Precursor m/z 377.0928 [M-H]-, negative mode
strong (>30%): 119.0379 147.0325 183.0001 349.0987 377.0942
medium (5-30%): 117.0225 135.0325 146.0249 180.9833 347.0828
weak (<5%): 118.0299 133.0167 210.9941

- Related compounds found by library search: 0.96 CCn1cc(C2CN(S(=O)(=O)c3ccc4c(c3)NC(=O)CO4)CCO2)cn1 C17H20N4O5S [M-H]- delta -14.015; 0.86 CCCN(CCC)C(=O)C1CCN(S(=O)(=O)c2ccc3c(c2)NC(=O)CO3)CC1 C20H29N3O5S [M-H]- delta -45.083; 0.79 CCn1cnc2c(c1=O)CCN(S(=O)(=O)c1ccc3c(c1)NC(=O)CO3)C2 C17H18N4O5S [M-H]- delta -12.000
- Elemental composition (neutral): C16H18N4O5S
- Main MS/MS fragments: 349.0987 C15H17N4O4S-, 347.0828 C15H15N4O4S-, 146.0249 C8H4NO2-
- Which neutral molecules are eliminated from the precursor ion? CO (carbon monoxide) to 349.0987, CH2O (formaldehyde) to 347.0828
- Propose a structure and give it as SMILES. Cn1cc(C2CN(S(=O)(=O)c3ccc4c(c3)NC(=O)CO4)CCO2)cn1
- MS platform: Bruker timsTOF Pro 2
- Collision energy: 40 eV
- CCS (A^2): 179.6
